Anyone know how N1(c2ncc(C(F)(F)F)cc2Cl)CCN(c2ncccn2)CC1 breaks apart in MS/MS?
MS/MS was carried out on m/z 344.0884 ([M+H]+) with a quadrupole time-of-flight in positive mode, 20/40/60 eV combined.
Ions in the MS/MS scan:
Large	223.025 [C8H7ClF3N2+] 344.089 [C14H14ClF3N5+]
Medium	122.072 [C6H8N3+] 179.983 [C6H2ClF3N+] 187.048 [C8H6F3N2+] 196.014 197.010 [C6H5ClF3N2+]
Small	148.088 [C8H10N3+]
